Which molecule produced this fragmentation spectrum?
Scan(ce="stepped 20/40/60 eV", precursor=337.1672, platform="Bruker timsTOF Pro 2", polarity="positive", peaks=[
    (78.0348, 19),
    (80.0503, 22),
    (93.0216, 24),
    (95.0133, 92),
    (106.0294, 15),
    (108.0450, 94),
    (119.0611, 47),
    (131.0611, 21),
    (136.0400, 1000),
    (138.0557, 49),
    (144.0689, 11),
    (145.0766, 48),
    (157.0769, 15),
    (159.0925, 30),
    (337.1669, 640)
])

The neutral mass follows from [M+H]+ as 337.1672 - 1.0073 = 336.1599 Da.
Tolerance 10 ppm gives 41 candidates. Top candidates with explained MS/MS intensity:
C16H21FN4O3 +0.5 ppm, 99%
C17H25N2O3P -1.1 ppm, 100%
C18H25ClN2O2 -1.6 ppm, 99%
C19H20N4O2 +3.9 ppm, 99%
C16H24N4O2S -6.2 ppm, 99%
Parsimony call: C19H20N4O2 (+3.9 ppm, RDBE 12) beats C17H25N2O3P, which covers the fragments equally but needs more heteroatom kinds.
Fragments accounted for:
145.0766 C9H9N2+, loss of C10H12N2O2
138.0557 C7H8NO2+, loss of C12H13N3
136.0400 C7H6NO2+, loss of C12H15N3
119.0611 C7H7N2+, loss of C12H14N2O2
108.0450 C6H6NO+, loss of C13H15N3O
Annotated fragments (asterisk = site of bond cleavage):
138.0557 *C(=O)c1ccc(OC)nc1
136.0400 *C(=O)c1ccc(OC)nc1
119.0611 *c1c[nH]c2ncccc12
108.0450 *c1ccc(OC)nc1
Solution: 2-methoxy-5-(4-{1H-pyrrolo[2,3-b]pyridin-3-yl}piperidine-1-carbonyl)pyridine (C19H20N4O2), SMILES COc1ccc(C(=O)N2CCC(c3c[nH]c4ncccc34)CC2)cn1.
